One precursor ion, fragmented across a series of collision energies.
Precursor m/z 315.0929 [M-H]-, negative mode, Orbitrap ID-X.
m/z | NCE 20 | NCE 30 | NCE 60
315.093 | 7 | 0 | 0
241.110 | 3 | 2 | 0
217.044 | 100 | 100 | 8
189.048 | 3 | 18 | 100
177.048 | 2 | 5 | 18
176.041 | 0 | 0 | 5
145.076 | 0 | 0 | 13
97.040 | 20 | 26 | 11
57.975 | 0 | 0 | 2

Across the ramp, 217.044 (C11H9N2OS-) is the base peak at the low end and 189.048 (C10H9N2S-) at the high end.
Annotated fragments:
217.044 C11H9N2OS-; 189.048 C10H9N2S-; 177.048 C9H9N2S-; 145.076 C9H9N2-; 97.040 C4H5N2O-
Write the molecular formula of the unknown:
C15H16N4O2S
Elucidated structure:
Cc1cc(NC(=O)CSc2nc3cc(C)c(C)cc3[nH]2)no1
